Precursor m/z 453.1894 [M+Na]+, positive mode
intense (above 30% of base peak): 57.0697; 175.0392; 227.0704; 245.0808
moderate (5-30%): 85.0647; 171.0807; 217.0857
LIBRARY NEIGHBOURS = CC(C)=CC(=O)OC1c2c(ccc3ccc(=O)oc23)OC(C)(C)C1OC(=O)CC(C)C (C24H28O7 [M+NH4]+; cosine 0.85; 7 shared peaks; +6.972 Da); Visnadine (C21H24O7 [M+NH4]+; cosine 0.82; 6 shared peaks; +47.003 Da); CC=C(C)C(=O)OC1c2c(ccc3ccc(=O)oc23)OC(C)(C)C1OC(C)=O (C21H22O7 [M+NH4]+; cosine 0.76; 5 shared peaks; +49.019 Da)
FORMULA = C24H30O7
FRAGMENTS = 245.0808 C14H13O4+, 175.0392 C10H7O3+, 57.0697 C4H9+
DIAGNOSTIC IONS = 57.0697 = butyl cation
NP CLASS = Shikimates and Phenylpropanoids; Coumarins
SMILES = CC(C)CC(=O)OC1c2c(ccc3ccc(=O)oc23)OC(C)(C)C1OC(=O)CC(C)C
INSTRUMENT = Orbitrap ID-X
COLLISION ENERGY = 60% (normalized)
